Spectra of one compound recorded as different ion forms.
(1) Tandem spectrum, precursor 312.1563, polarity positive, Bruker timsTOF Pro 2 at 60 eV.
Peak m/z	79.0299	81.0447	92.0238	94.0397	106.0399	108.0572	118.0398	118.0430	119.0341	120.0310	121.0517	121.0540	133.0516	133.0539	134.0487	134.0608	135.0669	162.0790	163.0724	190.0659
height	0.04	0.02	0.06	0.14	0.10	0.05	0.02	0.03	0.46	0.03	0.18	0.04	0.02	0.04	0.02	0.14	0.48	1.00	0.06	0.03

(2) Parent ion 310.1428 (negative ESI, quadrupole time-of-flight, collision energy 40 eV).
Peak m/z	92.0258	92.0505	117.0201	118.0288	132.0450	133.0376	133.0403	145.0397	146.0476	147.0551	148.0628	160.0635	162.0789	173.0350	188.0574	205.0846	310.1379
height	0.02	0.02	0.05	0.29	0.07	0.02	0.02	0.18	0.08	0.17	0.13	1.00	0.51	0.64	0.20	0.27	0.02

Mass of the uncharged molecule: 311.1490 from 312.1563 as [M+H]+; 311.1501 from 310.1428 as [M-H]-.
{"formula": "C15H17N7O", "fragments": "from the [M-H]- precursor, 205.0846 C8H9N6O-; 188.0574 C8H6N5O-; 173.0350 C7H3N5O-; 162.0789 C7H8N5-; 160.0635 C7H6N5-", "smiles": "CN(CC(=O)NCCc1ccccn1)c1ncnc2nc[nH]c12"}
